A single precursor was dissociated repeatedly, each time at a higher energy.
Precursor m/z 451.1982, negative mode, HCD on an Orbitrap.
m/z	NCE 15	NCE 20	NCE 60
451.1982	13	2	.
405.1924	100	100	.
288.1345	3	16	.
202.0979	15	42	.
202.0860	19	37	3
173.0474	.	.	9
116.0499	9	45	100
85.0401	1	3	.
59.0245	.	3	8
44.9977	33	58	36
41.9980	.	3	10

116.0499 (C8H6N-) becomes the base peak at high energy, while 405.1924 (C23H25N4O3-) holds that role at low energy.
1. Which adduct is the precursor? [M+HCOO]-
2. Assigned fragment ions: 405.1924 C23H25N4O3-; 288.1345 C15H18N3O3-; 202.0979 C11H12N3O-; 116.0499 C8H6N-
3. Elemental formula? C23H26N4O3
4. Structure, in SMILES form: CCOc1ccc(N2CC(NC(=O)NCCn3ccc4ccccc43)CC2=O)cc1
